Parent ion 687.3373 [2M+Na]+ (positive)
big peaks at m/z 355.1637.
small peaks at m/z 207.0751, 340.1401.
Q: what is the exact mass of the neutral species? 332.1736. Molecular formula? C18H24N2O4. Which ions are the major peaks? 355.1637 C18H24N2NaO4+. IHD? 8. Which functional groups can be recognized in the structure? amide, imide, methoxy, benzene ring. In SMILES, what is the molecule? COc1ccc(C)cc1C(C)NC(=O)CCCN1C(=O)CCC1=O. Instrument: Bruker timsTOF Pro 2. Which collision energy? 60 eV. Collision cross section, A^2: 258.6.
